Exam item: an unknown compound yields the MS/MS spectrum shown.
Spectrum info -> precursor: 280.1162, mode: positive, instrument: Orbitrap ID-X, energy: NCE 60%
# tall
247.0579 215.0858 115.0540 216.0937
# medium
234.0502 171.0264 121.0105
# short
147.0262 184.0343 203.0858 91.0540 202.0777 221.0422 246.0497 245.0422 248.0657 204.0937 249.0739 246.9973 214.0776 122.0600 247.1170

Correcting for [M+H]+, the parent compound comes out at 280.1162 - 1.0073 = 279.1089 Da.
9 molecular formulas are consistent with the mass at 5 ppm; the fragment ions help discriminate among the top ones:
C18H17NS +2.7 ppm, 99%
C10H18F5NS +3.3 ppm, 77%
C10H13N7O3 +3.4 ppm, 26%
C8H15F2N7S +4.1 ppm, 99%
Result: C18H17NS (+2.7 ppm, RDBE 11). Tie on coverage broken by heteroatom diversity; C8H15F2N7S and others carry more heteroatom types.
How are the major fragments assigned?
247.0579 C17H11S+, loss of CH7N
234.0502 C16H10S+, loss of C2H8N
121.0105 C7H5S+, loss of C11H13N
Proposed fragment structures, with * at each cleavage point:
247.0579 *Cc1ccccc1Sc1cccc2ccccc12
234.0502 *c1ccccc1Sc1cccc2ccccc12
121.0105 *Cc1ccccc1S*
The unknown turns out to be IFN alpha-IFNAR-IN-1; its formula is C18H17NS and its SMILES is CNCc1ccccc1Sc1cccc2ccccc12.
